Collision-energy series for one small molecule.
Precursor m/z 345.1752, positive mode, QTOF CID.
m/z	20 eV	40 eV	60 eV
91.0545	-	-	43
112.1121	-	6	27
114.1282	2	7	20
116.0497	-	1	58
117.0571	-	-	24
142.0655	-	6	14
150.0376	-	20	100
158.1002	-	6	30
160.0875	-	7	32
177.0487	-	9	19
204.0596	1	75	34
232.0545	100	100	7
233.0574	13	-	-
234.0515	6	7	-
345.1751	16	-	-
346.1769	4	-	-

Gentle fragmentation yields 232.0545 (C11H10N3OS+) as the main ion, while stronger fragmentation makes 150.0376 (C8H8NS+) the main ion.
1. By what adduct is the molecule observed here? [M+H]+
2. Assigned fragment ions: 232.0545 C11H10N3OS+, 204.0596 C10H10N3S+, 160.0875 C9H10N3+, 158.1002 C8H16NS+, 150.0376 C8H8NS+, 114.1282 C7H16N+, 112.1121 C7H14N+, 91.0545 C7H7+
3. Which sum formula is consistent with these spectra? C18H24N4OS
4. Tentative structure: Cc1ccccc1-n1cnnc1SCC(=O)N1CC(C)CC(C)C1
